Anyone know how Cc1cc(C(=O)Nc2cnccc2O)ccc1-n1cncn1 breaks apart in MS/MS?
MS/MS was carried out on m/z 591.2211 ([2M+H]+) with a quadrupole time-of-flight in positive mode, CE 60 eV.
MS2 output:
<moz>132.045 159.056 186.066 278.104</moz>
<h>2.1 11.8 100.0 28.1</h>
CCS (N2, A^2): 243.0
